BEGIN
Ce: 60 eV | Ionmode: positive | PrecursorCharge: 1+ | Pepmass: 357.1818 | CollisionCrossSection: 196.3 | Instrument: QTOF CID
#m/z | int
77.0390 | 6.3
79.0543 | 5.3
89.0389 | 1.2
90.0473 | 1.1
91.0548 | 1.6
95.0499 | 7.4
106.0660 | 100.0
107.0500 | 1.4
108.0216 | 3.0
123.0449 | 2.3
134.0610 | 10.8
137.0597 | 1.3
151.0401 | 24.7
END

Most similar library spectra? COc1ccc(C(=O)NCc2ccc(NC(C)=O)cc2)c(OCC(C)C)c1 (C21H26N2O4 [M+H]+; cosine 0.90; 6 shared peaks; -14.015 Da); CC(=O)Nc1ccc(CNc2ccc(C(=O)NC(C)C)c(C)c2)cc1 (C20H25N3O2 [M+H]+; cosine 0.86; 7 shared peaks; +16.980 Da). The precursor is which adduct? [M+H]+. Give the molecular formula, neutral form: C20H24N2O4. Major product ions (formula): 151.0401 C8H7O3+, 134.0610 C8H8NO+, 106.0660 C7H8N+, 95.0499 C6H7O+, 79.0543 C6H7+, 77.0390 C6H5+. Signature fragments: 77.0390 = phenyl. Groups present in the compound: amide; methoxy; benzene ring. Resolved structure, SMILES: COc1ccc(C(=O)NCc2ccc(C(N)=O)cc2)c(OCC(C)C)c1.
